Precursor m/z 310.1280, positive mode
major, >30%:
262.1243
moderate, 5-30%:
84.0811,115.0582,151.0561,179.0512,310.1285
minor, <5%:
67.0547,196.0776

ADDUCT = [M+H]+
FORMULA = C16H20FNO2S
PRECURSOR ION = C16H21FNO2S+
GROUPS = amide, thioether, benzene ring, aryl fluoride
SMILES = CSC1(CNC(=O)C2COc3cc(F)ccc3C2)CCC1
INSTRUMENT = Bruker timsTOF Pro 2
COLLISION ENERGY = 20 eV
CCS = 168.9
